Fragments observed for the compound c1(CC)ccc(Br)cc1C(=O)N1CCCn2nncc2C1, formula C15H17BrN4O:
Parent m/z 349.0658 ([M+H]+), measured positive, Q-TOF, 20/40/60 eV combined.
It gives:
Short (0-5%): 78.0472 / 103.0548 [C8H7+] | Medium (5-30%): 104.0625 [C8H8+] / 131.0492 [C9H7O+] / 132.0573 / 168.9651 [C7H6Br+] / 192.9652 [C9H6Br+] | Tall (30-100%): 210.9758 [C9H8BrO+] / 349.0668 [C15H18BrN4O+]
Ion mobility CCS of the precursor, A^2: 176.1
